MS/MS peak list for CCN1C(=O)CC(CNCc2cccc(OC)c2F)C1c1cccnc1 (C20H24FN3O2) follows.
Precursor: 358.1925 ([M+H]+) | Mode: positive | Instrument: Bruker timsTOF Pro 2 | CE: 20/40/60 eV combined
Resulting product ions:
Abundant: 139.0558, 358.1930
Less abundant: 91.0548, 96.0374, 109.0451, 146.0600, 313.1347
Low abundance: 83.0293, 124.0323, 166.0665, 191.1181, 205.1342
